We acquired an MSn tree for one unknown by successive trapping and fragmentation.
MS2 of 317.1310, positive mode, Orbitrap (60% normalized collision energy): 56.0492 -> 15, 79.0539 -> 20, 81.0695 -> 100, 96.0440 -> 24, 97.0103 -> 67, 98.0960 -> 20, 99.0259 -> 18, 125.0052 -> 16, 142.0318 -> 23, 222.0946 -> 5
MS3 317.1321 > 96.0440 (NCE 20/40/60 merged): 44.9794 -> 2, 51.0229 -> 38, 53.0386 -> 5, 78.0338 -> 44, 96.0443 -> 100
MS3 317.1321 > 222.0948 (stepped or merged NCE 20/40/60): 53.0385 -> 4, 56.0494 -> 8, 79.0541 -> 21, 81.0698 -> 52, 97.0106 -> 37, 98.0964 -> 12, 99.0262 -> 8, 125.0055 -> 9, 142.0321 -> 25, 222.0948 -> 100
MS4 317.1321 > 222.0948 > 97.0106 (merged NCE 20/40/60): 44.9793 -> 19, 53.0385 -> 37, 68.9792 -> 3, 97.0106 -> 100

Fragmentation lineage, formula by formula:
C17H21N2O2S+ -(C12H15NOS)-> C5H6NO+
C17H21N2O2S+ -(C5H5NO)-> C12H16NOS+ -(C7H11NO)-> C5H5S+
Which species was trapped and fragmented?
[M+H]+
Neutral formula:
C17H20N2O2S
Best-matching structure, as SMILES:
N(C(=O)Cc1cccs1)C1CCC(Oc2ccccn2)CC1
